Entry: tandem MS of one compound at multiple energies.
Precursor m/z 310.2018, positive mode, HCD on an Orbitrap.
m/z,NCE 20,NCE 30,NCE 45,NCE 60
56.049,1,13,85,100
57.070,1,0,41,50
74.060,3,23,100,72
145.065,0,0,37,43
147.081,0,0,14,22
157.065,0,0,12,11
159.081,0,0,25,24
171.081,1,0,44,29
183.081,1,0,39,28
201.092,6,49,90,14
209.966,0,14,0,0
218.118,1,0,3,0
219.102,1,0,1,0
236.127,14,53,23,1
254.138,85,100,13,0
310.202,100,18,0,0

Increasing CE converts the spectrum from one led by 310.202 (C17H28NO4+) to one led by 56.049 (C3H6N+).
- Selected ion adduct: [M+H]+
- Main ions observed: 254.138 C13H20NO4+; 236.127 C13H18NO3+; 201.092 C13H13O2+; 183.081 C13H11O+; 171.081 C12H11O+; 159.081 C11H11O+; 157.065 C11H9O+; 147.081 C10H11O+
- Composition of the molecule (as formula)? C17H27NO4
- What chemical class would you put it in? Tetralins
- Which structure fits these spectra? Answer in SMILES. CC(C)(C)NCC(O)COc1cccc2c1CC(O)C(O)C2
- Identified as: nadolol
